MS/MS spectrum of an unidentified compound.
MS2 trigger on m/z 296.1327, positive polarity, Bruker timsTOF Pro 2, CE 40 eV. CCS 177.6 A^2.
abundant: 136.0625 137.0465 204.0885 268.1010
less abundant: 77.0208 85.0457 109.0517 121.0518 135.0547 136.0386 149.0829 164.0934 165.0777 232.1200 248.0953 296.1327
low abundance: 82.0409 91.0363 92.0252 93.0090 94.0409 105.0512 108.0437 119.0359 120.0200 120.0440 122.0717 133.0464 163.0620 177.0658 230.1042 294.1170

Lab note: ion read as [M+H]+, so M = 296.1327 - 1.0073 = 295.1254 Da.
The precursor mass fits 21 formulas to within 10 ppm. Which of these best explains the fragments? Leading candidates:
C13H15F2N5O +3.2 ppm, 98%
C13H23F2NS2 +4.8 ppm, 53%
C16H14FN5 +7.1 ppm, 41%
C12H25NO3S2 -7.3 ppm, 31%
C12H17N5O4 -8.9 ppm, 75%
The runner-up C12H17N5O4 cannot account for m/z 85.0457, which C13H15F2N5O explains as C5H6F+.
The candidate C13H15F2N5O wins on explained fragment intensity; error +3.2 ppm, RDBE 8.
Identify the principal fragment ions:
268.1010 C11H12F2N5O+, loss of ethylene (C2H4)
232.1200 C11H14N5O+, loss of C2H2F2
204.0885 C9H10N5O+, loss of C4H6F2
135.0547 C7H7N2O+, loss of C6H9F2N3
85.0457 C5H6F+, loss of C8H10FN5O
Structural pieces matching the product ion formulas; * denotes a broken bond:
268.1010 *Nc1cnc(-c2noc(CC3CC(F)(F)C3)n2)cn1
204.0885 *Cc1nc(-c2cnc(NCC)cn2)no1
Pretty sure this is 5-{5-[(3,3-difluorocyclobutyl)methyl]-1,2,4-oxadiazol-3-yl}-N-ethylpyrazin-2-amine, C13H15F2N5O, SMILES n1cc(-c2noc(CC3CC(F)(F)C3)n2)ncc1NCC.
